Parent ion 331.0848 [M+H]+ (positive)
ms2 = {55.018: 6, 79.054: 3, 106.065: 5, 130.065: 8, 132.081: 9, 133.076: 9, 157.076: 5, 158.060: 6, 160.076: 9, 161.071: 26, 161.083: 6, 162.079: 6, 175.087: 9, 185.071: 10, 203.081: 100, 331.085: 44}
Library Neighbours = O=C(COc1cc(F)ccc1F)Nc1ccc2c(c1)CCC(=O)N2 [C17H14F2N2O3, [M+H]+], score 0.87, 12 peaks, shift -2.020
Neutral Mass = 330.0771
Formula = C17H15ClN2O3
Smiles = O=C(COc1ccc(Cl)cc1)Nc1ccc2c(c1)CCC(=O)N2
Instrument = Orbitrap ID-X, MSn scans merged into one pseudo-MS2
Collision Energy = stepped or merged NCE 20/40/45/60
